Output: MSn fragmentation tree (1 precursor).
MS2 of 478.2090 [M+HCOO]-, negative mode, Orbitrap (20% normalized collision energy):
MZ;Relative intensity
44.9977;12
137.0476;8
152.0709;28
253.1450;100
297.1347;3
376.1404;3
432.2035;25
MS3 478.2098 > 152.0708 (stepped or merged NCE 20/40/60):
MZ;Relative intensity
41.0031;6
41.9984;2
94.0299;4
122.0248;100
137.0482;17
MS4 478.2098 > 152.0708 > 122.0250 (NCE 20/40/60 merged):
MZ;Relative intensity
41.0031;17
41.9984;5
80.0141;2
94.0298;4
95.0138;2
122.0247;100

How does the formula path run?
C25H28N5O5- -(C17H18N4O3)-> C8H10NO2- -(C2H6)-> C6H4NO2-
{"formula": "C24H27N5O3", "smiles": "c1(NC(=O)Nc2cccc(-c3ccc(N4CCCCC4)nn3)c2)ccc(OC)cc1OC", "name": "3-(2,4-DIMETHOXYPHENYL)-1-{3-[6-(PIPERIDIN-1-YL)PYRIDAZIN-3-YL]PHENYL}UREA"}
